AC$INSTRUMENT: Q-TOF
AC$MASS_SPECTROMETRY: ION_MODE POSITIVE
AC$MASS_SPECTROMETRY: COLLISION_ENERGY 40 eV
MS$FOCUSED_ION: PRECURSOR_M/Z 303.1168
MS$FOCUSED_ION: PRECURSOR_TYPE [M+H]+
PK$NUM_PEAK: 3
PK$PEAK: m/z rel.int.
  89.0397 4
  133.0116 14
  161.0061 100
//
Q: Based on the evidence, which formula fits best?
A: C16H18N2O2S
Q: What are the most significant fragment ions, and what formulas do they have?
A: 161.0061 C9H5OS+, 133.0116 C8H5S+
Q: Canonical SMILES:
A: CC(=O)N1CCC(CNC(=O)c2csc3ccccc23)C1
Q: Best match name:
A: N-[(1-acetylpyrrolidin-3-yl)methyl]-1-benzothiophene-3-carboxamide
